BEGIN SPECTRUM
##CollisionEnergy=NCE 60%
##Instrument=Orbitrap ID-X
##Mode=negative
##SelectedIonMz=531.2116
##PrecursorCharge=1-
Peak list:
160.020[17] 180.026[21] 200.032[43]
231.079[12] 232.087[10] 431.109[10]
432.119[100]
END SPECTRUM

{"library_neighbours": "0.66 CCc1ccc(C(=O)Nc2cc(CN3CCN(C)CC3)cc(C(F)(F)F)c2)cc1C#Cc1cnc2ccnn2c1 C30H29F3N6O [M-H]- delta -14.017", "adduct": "[M-H]-", "formula": "C29H27F3N6O", "rdbe": "18", "class": "Benzenoids > Benzene and substituted derivatives > Anilides", "smiles": "Cc1ccc(C(=O)Nc2ccc(CN3CCN(C)CC3)c(C(F)(F)F)c2)cc1C#Cc1cnc2ccnn2c1"}
